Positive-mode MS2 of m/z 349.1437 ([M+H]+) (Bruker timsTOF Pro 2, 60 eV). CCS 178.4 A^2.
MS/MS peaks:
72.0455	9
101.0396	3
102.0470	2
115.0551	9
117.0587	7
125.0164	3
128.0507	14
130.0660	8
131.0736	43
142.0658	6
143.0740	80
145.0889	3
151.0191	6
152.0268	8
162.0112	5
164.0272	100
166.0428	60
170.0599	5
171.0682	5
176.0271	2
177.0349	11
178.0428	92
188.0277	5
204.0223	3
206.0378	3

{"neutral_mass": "348.1353", "candidate_formulas": "C17H21ClN4O2 (+3.2 ppm), C11H20N6O7 (-8.4 ppm), C10H26ClFN6S2 (+9.0 ppm); 82 CHNOPSFCl formulas within 10 ppm", "formula": "C17H21ClN4O2", "fragments": "178.0428 C10H9ClN+, 164.0272 C9H7ClN+, 143.0740 C10H9N+", "smiles": "CCc1nnc(CN2CC(CC(=O)N(C)C)c3cc(Cl)ccc32)o1"}
